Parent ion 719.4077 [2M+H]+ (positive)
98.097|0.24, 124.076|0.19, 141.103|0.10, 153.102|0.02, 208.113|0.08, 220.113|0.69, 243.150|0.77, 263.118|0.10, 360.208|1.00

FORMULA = C23H25N3O
SMILES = c1ccc2[nH]cc(C(CNC(=O)N3CCC4(CC4)C3)c3ccccc3)c2c1
NAME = N-[2-(1H-indol-3-yl)-2-phenylethyl]-5-azaspiro[2.4]heptane-5-carboxamide
INSTRUMENT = Bruker timsTOF Pro 2
COLLISION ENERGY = 40 eV
CCS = 272.1
